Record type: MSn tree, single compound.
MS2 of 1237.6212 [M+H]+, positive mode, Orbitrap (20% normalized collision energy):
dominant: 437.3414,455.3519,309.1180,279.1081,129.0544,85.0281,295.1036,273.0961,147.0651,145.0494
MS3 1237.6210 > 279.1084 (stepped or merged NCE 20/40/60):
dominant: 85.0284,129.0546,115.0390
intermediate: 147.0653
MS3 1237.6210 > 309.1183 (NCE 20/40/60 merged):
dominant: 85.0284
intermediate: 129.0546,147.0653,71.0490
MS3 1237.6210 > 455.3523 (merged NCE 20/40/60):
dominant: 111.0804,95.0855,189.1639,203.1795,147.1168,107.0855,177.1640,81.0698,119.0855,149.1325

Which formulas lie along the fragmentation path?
C59H97O27+ -(C48H78O19)-> C11H19O8+
C59H97O27+ -(C47H76O18)-> C12H21O9+
1. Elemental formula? C59H96O27
2. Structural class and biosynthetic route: Terpenoids; Triterpenoids
3. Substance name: leiyemudanoside B
4. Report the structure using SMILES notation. CC1OC(OC2C(CO)OC(OCC3OC(OC(=O)C45CCC(C)(C)CC4C4=CCC6C7(C)CCC(OC8OCC(O)C(OC9OC(CO)C(O)C(O)C9O)C8O)C(C)(CO)C7CCC6(C)C4(C)CC5)C(O)C(O)C3O)C(O)C2O)C(O)C(O)C1O
5. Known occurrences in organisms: Akebia trifoliata, Akebia quinata
